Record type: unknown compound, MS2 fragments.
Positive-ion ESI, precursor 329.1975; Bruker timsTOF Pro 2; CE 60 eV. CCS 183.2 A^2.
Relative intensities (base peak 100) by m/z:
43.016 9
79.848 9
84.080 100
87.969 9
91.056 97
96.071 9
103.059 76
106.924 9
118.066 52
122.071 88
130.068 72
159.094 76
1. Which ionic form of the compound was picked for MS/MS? [M+H]+
2. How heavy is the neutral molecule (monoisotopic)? 328.1899
3. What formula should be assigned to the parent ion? C18H25N4O2+
4. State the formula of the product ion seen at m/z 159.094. C10H11N2+
5. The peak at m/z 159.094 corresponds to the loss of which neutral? C8H14N2O2
6. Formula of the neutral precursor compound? C18H24N4O2
7. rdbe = 9
8. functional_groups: amide; methoxy; tertiary amine; benzene ring; piperazine; imidazole
9. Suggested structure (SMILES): COCC(=O)N1CCN(Cc2cnc(C)n2-c2ccccc2)CC1
